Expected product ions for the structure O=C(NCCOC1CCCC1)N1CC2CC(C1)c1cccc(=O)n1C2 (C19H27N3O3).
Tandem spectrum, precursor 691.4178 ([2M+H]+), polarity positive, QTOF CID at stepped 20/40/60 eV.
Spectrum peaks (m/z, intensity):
Mass	191.1191	217.0984	235.1103	260.1406	278.1505	346.2129
RelativeIntensity	6.1	7.1	2.7	14.2	65.4	100.0
ann	C11H15N2O+	C12H13N2O2+	-	C14H18N3O2+	C14H20N3O3+	C19H28N3O3+
Ion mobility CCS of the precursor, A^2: 258.6
